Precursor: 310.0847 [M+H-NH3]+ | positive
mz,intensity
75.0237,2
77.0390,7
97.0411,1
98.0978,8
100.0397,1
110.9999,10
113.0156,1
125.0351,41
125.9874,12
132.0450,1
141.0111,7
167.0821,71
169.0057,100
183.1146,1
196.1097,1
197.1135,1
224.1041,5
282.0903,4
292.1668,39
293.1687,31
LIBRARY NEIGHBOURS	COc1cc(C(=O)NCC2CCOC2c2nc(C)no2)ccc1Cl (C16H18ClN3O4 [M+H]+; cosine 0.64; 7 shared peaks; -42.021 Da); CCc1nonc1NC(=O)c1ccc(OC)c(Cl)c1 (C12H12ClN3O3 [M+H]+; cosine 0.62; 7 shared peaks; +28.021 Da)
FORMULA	C15H19ClN2O4
FRAGMENTS	169.0057 C8H6ClO2+, 125.9874 C6H3ClO+, 110.9999 C6H4Cl+
DIAGNOSTIC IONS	77.0390 = phenyl
RDBE	7
SMILES	COCC1(C(N)=O)CCCN1C(=O)c1ccc(OC)c(Cl)c1
INSTRUMENT	Bruker timsTOF Pro 2
COLLISION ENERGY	20/40/60 eV combined
CCS	173.5
